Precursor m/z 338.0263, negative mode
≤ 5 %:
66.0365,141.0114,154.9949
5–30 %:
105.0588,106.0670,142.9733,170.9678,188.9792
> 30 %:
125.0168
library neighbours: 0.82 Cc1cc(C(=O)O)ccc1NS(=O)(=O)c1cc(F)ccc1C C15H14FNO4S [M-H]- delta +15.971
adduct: [M-H]-
formula: C15H14ClNO4S
fragments: 170.9678 C7H4ClOS-; 142.9733 C6H4ClS-; 125.0168 C7H6Cl-
rdbe: 9
smiles: Cc1cc(Cl)ccc1S(=O)(=O)Nc1cccc(CC(=O)O)c1
instrument: Bruker timsTOF Pro 2
collision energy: 60 eV
ccs: 173.6
